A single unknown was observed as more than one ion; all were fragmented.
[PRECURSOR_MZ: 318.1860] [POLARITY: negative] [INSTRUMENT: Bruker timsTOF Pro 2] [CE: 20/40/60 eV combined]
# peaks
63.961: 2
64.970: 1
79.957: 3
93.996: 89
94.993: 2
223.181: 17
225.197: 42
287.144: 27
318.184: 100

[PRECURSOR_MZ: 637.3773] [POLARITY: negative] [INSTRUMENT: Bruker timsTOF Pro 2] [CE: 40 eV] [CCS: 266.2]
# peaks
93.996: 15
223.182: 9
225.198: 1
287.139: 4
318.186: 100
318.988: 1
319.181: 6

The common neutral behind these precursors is 319.1933 from 318.1860 as [M-H]-; 319.1923 from 637.3773 as [2M-H]-.
formula: C14H29N3O3S
fragments: from the [M-H]- precursor, 287.144 C13H23N2O3S-; 225.197 C13H25N2O-; 223.181 C13H23N2O-; 93.996 CH4NO2S-
smiles: CCC(C)(C)C1CCC(NC(=O)CNS(=O)(=O)NC)CC1
